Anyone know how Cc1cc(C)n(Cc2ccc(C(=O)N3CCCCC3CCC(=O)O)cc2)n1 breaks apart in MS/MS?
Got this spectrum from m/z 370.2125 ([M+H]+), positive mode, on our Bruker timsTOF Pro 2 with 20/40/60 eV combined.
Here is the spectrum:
91.055 0.43 "C7H7+"
138.092 0.15 "C8H12NO+"
185.108 0.27 "C12H13N2+"
213.103 0.60 "C13H13N2O+"
231.114 0.18
274.145 0.31 "C16H20NO3+"
370.213 1.00 "C21H28N3O3+"
CCS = 187.5
